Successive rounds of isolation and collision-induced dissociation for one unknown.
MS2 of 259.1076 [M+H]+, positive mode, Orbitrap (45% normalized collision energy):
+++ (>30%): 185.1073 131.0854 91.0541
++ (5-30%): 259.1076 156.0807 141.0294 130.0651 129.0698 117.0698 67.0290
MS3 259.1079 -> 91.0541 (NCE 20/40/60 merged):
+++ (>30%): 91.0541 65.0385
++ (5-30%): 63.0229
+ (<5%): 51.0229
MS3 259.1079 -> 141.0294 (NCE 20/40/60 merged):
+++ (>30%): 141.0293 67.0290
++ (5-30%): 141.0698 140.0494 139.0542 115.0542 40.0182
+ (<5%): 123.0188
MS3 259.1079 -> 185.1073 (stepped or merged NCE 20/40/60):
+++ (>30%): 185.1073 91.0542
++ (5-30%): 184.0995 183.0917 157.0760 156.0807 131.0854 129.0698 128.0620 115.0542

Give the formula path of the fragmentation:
C14H15N2O3+ -(C7H8N2O3)-> C7H7+
C14H15N2O3+ -(C9H10)-> C5H5N2O3+
C14H15N2O3+ -(C2H2O3)-> C12H13N2+
Best-fit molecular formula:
C14H14N2O3
Please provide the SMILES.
O=C(O)c1coc(N2CCC(c3ccccc3)C2)n1
